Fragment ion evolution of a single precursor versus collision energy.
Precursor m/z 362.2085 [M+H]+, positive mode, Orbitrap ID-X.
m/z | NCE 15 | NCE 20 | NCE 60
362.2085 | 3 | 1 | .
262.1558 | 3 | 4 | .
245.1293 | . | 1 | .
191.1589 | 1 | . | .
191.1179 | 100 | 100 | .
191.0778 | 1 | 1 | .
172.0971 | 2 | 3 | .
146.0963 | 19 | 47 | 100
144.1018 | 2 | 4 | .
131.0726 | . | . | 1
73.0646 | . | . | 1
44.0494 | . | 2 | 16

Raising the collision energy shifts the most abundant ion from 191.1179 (C11H15N2O+) to 146.0963 (C10H12N+).
- Key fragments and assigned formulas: 191.1179 C11H15N2O+, 146.0963 C10H12N+, 44.0494 C2H6N+
- Write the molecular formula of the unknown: C19H27N3O4
- What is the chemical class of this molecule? Organic acids and derivatives > Carboxylic acids and derivatives > Amino acids, peptides, and analogues
- Suggested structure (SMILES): O=C1C(NC(=O)C(C)NC(=O)C(O)C(C)C)c2ccccc2CCN1C
- Give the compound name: Semagacestat
